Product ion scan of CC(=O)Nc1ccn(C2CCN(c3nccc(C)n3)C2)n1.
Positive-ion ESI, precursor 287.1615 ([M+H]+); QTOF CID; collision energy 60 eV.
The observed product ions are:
Ion m/z = 162.104 160.088 147.080 146.073 145.077 133.077 122.072 110.072 95.061 93.046 78.035
relative abundance = 38 31 68 47 16 13 16 17 9 100 26
assignment = [C9H12N3+] [C9H10N3+] - [C8H8N3+] [C9H9N2+] [C8H9N2+] [C6H8N3+] [C5H8N3+] [C5H7N2+] [C5H5N2+] [C5H4N+]
Collision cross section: 161.7
